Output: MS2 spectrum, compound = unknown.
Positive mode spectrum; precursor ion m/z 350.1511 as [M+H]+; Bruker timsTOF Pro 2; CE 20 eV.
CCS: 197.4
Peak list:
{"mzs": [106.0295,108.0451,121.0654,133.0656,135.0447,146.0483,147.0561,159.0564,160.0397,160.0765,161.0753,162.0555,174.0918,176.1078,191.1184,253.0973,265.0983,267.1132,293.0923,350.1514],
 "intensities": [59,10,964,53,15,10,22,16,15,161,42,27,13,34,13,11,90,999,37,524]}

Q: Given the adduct [M+H]+, what is the neutral mass? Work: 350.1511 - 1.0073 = 349.1438 Da.
62 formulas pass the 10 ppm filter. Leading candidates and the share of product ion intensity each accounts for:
C11H21FN7O3P +3.1 ppm, 96%
C20H19N3O3 +3.4 ppm, 98%
C10H17F2N9O3 +4.5 ppm, 96%
C16H23F3NO2P +5.7 ppm, 96%
C15H20ClN7O +5.8 ppm, 97%
Tied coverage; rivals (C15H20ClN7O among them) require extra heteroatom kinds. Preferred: C20H19N3O3, +3.4 ppm, RDBE 13.
With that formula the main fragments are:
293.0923 C17H13N2O3+, loss of C3H7N
176.1078 C11H14NO+, loss of C9H6N2O2
160.0765 C10H10NO+, loss of C10H10N2O2
133.0656 C9H9O+, loss of C11H11N3O2
121.0654 C8H9O+, loss of C12H11N3O2; methoxybenzyl
Fragments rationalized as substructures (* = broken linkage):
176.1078 *N(Cc1ccc(OC)cc1)C1CC1
160.0765 *Oc1ccc(CN(*)C2CC2)cc1
121.0654 *Cc1ccc(OC)cc1
The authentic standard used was N-cyclopropyl-N-[(4-methoxyphenyl)methyl]-5-(pyridin-3-yl)-1,2-oxazole-3-carboxamide, C20H19N3O3, SMILES COc1ccc(CN(C(=O)c2cc(-c3cccnc3)on2)C2CC2)cc1.
